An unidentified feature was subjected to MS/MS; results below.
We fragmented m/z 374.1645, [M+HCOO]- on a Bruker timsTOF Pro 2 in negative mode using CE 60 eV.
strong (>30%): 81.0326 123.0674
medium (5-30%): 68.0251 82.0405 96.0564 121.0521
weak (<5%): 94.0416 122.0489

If [M+HCOO]- is correct, the neutral compound is 374.1645 - 44.9982 = 329.1663 Da.
A 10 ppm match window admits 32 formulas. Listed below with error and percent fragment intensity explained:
C19H24ClN3 +1.3 ppm, 100%
C17H20FN5O +3.4 ppm, 100%
C20H19N5 +6.8 ppm, 100%
Fragments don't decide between C17H20FN5O and C20H19N5 here. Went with C17H20FN5O (+3.4 ppm, RDBE 10).
Which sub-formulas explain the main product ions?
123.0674 C5H7N4-, loss of C13H14FNO3
121.0521 C5H5N4-, loss of C13H16FNO3
96.0564 C4H6N3-, loss of C14H15FN2O3
82.0405 C3H4N3-, loss of C15H17FN2O3
81.0326 C5H5O-, loss of C13H16FN5O2
68.0251 C2H2N3-, loss of C16H19FN2O3
Substructure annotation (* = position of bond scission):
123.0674 *N1CCn2ncnc2C1
121.0521 *N1CCn2ncnc2C1
68.0251 *c1ncnn1*
Spectrum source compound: O=C(NCC1(Cc2ccc(F)cc2)CC1)N1CCn2ncnc2C1, C17H20FN5O.
